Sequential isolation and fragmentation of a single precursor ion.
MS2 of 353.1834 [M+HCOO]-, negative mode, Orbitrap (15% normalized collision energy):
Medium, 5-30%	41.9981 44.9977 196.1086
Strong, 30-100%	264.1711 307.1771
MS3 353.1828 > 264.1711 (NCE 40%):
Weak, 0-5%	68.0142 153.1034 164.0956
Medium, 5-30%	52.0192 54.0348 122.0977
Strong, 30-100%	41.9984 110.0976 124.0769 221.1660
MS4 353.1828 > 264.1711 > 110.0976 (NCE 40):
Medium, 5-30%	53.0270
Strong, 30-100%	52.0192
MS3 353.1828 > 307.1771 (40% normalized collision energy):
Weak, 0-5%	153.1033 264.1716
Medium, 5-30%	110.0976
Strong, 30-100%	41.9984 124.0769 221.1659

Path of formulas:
C16H25N4O5- -(CH2O2)-> C15H23N4O3-
{"formula": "C15H24N4O3", "smiles": "CC(C)(C)n1cc(CNC(=O)NCC2CCC2)c(=O)[nH]c1=O"}
